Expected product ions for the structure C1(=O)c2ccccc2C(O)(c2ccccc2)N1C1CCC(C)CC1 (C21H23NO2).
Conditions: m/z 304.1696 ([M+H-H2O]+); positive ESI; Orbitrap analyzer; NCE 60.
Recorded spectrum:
# dominant (above 30% of base peak)
130.028 [C8H4NO+],208.076 [C14H10NO+]
# intermediate (5-30%)
55.054 [C4H7+]
